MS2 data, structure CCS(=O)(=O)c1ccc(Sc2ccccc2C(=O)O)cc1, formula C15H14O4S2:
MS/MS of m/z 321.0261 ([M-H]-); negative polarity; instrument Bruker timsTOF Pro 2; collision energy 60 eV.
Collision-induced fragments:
**big peaks (over 30%)** 92.0259 / 108.0027 / 123.9980
**mid-size peaks (5 to 30%)** 109.0132 / 171.9667 / 183.0252 / 183.0295 / 201.0024 / 201.0068
CCS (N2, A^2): 177.2
